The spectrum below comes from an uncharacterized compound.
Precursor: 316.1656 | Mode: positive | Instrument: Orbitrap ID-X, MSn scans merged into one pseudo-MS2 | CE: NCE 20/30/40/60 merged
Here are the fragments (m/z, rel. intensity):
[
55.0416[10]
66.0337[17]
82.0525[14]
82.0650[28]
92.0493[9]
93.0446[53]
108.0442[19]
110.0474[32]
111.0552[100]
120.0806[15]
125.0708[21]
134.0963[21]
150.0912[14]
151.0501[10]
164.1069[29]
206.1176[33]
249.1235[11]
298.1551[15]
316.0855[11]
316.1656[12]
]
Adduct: [M+H]+
Neutral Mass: 315.1583
Precursor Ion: C17H22N3O3+
Fragments: 164.1069 C10H14NO+; 111.0552 C5H7N2O+; 110.0474 C5H6N2O+; 93.0446 C5H5N2+; 82.0650 C5H8N+
Formula: C17H21N3O3
Rdbe: 9
Groups: amide; methoxy; pyridine
Name: EiM08-38832
Smiles: COc1ncccc1NC(=O)CC1(n2cccc2)CCOCC1
